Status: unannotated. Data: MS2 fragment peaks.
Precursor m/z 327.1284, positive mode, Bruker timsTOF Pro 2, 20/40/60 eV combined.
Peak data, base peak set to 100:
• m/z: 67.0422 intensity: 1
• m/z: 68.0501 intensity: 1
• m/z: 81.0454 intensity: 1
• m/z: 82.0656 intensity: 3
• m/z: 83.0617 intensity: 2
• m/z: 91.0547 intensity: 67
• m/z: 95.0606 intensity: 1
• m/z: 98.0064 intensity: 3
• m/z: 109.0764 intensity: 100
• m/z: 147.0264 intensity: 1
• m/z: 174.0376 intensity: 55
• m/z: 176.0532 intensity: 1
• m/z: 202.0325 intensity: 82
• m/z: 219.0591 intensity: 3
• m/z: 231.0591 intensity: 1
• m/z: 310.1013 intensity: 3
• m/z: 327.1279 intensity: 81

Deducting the [M+H]+ adduct from the precursor gives 327.1284 - 1.0073 = 326.1211 Da.
Elemental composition C17H18N4OS (+3.0 ppm, RDBE 11), picked from 54 formulas within 10 ppm.
Product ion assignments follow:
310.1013 C17H16N3OS+, loss of ammonia (H3N)
219.0591 C11H11N2OS+, loss of C6H8N2
202.0325 C11H8NOS+, loss of C6H11N3
174.0376 C10H8NS+, loss of C7H11N3O
109.0764 C6H9N2+, loss of C11H10N2OS
98.0064 C4H4NS+, loss of C13H15N3O
91.0547 C7H7+, loss of C10H12N4OS; benzyl/tropylium
Substructure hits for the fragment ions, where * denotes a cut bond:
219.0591 *NC(=O)c1cnc(Cc2ccccc2)s1
202.0325 *C(=O)c1cnc(Cc2ccccc2)s1
174.0376 *c1cnc(Cc2ccccc2)s1
109.0764 *CCc1ccnn1C
The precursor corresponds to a C17H18N4OS species with structure Cn1nccc1CCNC(=O)c1cnc(Cc2ccccc2)s1.
Some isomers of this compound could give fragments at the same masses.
